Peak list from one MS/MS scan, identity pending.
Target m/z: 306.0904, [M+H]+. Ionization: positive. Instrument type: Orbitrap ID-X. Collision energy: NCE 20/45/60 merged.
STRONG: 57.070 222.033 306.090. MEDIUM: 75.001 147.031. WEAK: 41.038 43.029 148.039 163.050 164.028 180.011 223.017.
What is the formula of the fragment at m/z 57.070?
C4H9+
Loss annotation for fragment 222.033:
C5H8O
Can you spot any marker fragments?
57.070 = butyl cation
Neutral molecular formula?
C14H15N3O3S
Does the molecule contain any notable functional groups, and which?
amide, benzene ring
In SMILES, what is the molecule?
CC(C)(C)C(=O)Nc1nnc(-c2ccc3c(c2)OCO3)s1
